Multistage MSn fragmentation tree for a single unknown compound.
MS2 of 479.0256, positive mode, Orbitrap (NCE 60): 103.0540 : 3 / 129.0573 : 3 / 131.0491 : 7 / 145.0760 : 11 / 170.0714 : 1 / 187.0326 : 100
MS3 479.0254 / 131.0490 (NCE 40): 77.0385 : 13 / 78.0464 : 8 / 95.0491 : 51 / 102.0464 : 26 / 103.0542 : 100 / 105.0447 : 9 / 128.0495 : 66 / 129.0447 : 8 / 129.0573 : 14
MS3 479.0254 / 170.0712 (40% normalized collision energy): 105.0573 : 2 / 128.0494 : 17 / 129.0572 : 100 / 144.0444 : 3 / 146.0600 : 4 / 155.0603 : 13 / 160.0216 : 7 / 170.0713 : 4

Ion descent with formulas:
C21H18Cl3N4OS+, minus C12H11Cl3N4S gives C9H7O+
Precursor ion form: [M+H]+
What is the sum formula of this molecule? C21H17Cl3N4OS
Which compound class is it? Cinnamic acid amides
Which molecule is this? salubrinal
Can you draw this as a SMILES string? O=C(C=Cc1ccccc1)NC(NC(=S)Nc1cccc2cccnc12)C(Cl)(Cl)Cl
